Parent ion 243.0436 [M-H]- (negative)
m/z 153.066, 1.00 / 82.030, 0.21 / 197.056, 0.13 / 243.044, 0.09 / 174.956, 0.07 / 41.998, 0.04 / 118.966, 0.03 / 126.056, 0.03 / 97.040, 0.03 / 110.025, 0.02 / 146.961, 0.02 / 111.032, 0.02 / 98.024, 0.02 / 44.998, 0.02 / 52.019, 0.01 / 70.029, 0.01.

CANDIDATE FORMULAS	C8H14ClFO5 (-2.1 ppm), C12H9ClN4 (-2.9 ppm), C15H7F3 (+3.7 ppm), C9H12N2O4S (-3.7 ppm), C13H4N6 (+4.6 ppm); 16 CHNOPSFCl formulas within 5 ppm
FORMULA	C9H12N2O4S
PRECURSOR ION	C9H11N2O4S-
FRAGMENTS	197.056 C8H9N2O4-, 153.066 C7H9N2O2-, 82.030 C4H4NO-, 41.998 CNO-
CLASS	Amino acids, peptides, and analogues
NAME	Pidotimod
SMILES	O=C1CCC(C(=O)N2CSCC2C(=O)O)N1
INSTRUMENT	Orbitrap ID-X
COLLISION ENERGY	NCE 15/20/60 merged
